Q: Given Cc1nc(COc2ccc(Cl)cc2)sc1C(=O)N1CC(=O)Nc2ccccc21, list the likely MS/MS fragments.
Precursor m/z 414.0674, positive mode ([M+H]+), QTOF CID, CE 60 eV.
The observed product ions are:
[
85.0115 : 18
112.0221 : 100
119.0608 : 88
131.0610 : 21
140.0169 : 61
143.0612 : 14
145.0529 : 15
145.0764 : 30
147.0557 : 16
148.0636 : 46
159.0558 : 17
173.0714 : 34
184.0636 : 24
189.0484 : 18
201.0664 : 68
217.0440 : 26
]
